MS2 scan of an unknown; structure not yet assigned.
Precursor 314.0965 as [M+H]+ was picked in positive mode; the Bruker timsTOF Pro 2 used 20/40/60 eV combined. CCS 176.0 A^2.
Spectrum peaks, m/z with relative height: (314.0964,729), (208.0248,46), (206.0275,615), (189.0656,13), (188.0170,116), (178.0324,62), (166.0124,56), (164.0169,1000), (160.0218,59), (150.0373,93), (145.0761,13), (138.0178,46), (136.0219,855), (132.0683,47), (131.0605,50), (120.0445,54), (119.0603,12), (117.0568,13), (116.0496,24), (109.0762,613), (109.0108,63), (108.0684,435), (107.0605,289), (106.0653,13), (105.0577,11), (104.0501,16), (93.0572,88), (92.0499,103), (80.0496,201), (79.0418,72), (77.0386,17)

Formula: C16H15N3O2S. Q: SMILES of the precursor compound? O=C(CC1Sc2ccccc2NC1=O)NCc1ccncc1.
